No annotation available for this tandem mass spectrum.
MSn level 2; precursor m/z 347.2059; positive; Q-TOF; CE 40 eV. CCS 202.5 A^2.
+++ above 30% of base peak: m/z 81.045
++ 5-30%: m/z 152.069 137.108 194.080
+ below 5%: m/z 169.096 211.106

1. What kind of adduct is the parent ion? [M+H]+
2. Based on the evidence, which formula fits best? C16H25F3N4O
3. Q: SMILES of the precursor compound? CC(=O)N1CC(NCc2cnn(C(C)(C)C)c2)CCC1C(F)(F)F
